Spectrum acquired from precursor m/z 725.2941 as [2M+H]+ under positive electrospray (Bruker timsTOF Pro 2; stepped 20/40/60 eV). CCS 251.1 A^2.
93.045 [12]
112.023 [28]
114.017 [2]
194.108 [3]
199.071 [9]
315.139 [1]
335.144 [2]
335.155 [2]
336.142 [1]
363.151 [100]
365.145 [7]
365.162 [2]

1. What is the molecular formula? C15H19FN8S
2. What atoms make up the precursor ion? C30H39F2N16S2+
3. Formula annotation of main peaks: 363.151 C15H20FN8S+, 199.071 C9H12FN2S+, 112.023 C5H6NS+
4. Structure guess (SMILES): Cc1ncsc1CN1CC(F)CC1CN(C)c1ccc2nnnn2n1
